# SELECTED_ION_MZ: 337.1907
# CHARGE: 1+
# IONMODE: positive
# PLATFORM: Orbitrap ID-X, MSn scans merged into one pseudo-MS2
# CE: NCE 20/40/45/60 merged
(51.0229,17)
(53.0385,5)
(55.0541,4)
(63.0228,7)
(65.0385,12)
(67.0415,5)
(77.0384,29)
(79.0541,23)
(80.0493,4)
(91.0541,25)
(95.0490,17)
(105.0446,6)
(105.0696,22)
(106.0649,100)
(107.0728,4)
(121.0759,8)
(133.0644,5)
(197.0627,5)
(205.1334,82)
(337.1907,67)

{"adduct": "[M+H]+", "precursor_ion": "C21H25N2O2+", "diagnostic_ions": "91.0541 = benzyl/tropylium; 77.0384 = phenyl", "formula": "C21H24N2O2", "rdbe": "11", "groups": "amide, lactam, benzene ring", "smiles": "Cc1cc(NC(=O)CCc2ccccc2)ccc1N1CCCCC1=O"}
